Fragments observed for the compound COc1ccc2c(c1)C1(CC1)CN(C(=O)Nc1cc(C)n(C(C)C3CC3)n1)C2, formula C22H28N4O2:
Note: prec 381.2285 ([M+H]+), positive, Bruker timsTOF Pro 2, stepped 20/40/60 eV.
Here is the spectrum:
# LARGE
381.229 [C22H29N4O2+]; 190.123 [C12H16NO+]; 313.166 [C17H21N4O2+]; 173.096 [C12H13O+]; 158.073 [C9H8N3+]
# MEDIUM
124.051 [C5H6N3O+]; 188.107 [C12H14NO+]; 160.076 [C10H10NO+]; 192.114 [C10H14N3O+]; 141.071 [C11H9+]; 115.054 [C9H7+]
Ion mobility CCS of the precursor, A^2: 203.6
